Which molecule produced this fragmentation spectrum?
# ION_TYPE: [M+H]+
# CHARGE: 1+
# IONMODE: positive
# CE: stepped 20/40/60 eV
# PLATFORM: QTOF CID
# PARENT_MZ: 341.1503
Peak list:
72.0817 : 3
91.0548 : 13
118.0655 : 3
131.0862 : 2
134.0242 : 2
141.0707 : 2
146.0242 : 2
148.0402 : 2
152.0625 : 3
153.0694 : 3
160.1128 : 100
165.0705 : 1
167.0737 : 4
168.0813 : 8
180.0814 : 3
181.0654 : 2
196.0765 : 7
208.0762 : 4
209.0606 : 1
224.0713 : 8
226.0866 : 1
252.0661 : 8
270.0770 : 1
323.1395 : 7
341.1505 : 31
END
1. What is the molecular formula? C19H20N2O4
2. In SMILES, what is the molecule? O=C(O)c1cc(NC(=O)C(c2ccccc2)N2CCCC2)ccc1O
